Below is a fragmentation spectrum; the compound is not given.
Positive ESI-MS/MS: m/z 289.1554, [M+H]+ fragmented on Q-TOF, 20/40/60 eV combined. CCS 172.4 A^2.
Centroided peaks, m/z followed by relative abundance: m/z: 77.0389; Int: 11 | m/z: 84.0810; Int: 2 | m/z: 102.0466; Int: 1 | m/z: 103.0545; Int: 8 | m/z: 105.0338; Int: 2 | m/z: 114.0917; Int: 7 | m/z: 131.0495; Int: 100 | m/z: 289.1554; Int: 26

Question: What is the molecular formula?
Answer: C16H20N2O3
Question: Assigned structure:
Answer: c1ccc2cc(CNC(=O)C3CN(CC)CCO3)oc2c1
Question: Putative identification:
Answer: N-[(1-benzofuran-2-yl)methyl]-4-ethylmorpholine-2-carboxamide
